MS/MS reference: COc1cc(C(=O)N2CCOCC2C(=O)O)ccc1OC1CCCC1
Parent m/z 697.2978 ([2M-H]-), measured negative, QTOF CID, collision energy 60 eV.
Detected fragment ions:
<peaks>
peak 168.103 / 52
peak 191.110 / 7 [C12H15O2-]
peak 235.097 / 100 [C13H15O4-]
peak 348.146 / 10 [C18H22NO6-]
</peaks>
